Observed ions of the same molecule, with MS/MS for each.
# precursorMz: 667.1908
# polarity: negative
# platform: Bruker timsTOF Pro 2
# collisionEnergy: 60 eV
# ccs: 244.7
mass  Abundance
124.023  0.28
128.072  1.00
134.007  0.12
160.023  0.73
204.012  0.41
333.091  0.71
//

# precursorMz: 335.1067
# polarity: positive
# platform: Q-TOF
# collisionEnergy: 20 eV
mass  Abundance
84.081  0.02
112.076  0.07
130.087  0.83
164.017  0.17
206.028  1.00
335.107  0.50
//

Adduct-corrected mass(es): 334.0990 from 667.1908 as [2M-H]-, 334.0994 from 335.1067 as [M+H]+.
Neutral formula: C16H18N2O4S. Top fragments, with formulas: from the [2M-H]- precursor, 204.012 C10H6NO2S-; 160.023 C9H6NS-; 134.007 C7H4NS-; 128.072 C6H10NO2-; 124.023 C6H6NS-. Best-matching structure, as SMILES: c1cccc2c1NC(=O)C(CC(=O)N1CCC(C)(C(=O)O)C1)S2.
